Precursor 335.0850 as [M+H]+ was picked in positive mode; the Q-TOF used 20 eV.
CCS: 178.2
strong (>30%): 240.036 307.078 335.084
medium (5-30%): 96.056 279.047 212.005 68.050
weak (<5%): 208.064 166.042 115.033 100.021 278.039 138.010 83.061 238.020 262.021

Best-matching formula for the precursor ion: C14H16ClN6S+. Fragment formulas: 240.036 C10H11ClN3S+; 212.005 C8H7ClN3S+; 96.056 C4H6N3+. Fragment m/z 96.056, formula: C4H6N3+. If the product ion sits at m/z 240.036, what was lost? C4H5N3. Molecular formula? C14H15ClN6S. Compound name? 3-(3-chlorophenyl)-4-ethyl-5-{[2-(1H-1,2,3-triazol-4-yl)ethyl]sulfanyl}-4H-1,2,4-triazole. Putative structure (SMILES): CCn1c(SCCc2c[nH]nn2)nnc1-c1cccc(Cl)c1.
